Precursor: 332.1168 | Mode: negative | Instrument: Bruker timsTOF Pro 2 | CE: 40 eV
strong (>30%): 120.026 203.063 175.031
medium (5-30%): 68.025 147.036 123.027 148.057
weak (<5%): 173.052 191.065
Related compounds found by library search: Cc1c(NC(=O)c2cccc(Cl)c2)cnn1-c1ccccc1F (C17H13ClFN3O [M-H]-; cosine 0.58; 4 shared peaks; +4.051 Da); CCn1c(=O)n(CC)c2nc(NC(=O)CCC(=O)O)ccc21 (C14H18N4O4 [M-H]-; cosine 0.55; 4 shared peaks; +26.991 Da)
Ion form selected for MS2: [M+HCOO]-
Determine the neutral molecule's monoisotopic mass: 287.1182
Formulas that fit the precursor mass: C14H14FN5O (+1.2 ppm), C13H21NO4S (-1.9 ppm), C13H19ClFN3O (-5.1 ppm); 28 CHNOPSFCl formulas within 10 ppm
MolecularFormula: C14H14FN5O
Assigned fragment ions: 203.063 C11H8FN2O-, 173.052 C10H6FN2-, 148.057 C9H7FN-, 147.036 C8H4FN2-, 120.026 C7H3FN-, 68.025 C2H2N3-
Inferred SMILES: N1(c2ccc(F)cc2C#N)CCC(O)(Cn2ccnn2)C1
